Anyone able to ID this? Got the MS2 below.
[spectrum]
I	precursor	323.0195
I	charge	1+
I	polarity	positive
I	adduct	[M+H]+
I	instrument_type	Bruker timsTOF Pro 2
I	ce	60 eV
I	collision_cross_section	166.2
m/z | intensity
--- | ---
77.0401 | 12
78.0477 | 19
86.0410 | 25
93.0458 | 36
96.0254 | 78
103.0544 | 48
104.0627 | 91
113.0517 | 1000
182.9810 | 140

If [M+H]+ is correct, the neutral compound is 323.0195 - 1.0073 = 322.0122 Da.
Allowing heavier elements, C14H12BrFN2O fits at +1.6 ppm (RDBE 9).
Which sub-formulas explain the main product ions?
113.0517 C5H6FN2+, loss of C9H7BrO
103.0544 C8H7+, loss of C6H6BrFN2O
96.0254 C5H3FN+, loss of C9H10BrNO
Each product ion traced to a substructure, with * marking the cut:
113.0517 *Nc1ccncc1F
103.0544 *Cc1cccc(*)c1C
96.0254 *c1ccncc1F
We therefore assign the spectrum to Cc1c(Br)cccc1CC(=O)Nc1ccncc1F, a compound of formula C14H12BrFN2O.
